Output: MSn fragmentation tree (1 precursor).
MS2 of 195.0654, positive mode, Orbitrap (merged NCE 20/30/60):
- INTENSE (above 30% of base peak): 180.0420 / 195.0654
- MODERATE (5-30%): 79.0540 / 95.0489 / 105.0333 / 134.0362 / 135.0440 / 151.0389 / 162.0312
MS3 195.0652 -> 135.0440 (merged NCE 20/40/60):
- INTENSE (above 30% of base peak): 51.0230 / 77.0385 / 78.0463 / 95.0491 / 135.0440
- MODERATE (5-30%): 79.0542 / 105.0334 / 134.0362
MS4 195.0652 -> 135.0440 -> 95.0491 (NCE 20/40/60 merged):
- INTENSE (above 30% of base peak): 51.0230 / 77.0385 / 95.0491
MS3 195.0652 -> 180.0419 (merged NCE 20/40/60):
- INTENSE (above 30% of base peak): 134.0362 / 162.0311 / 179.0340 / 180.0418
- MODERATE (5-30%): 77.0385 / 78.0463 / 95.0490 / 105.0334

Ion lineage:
C10H11O4+ -(C2H4O2)-> C8H7O2+ -(C2O)-> C6H7O+
C10H11O4+ -(CH3)-> C9H8O4+
Note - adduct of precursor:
[M+H]+
Identify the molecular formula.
C10H10O4
Compound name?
Meconin
Structure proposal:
COc1ccc2c(c1OC)C(=O)OC2
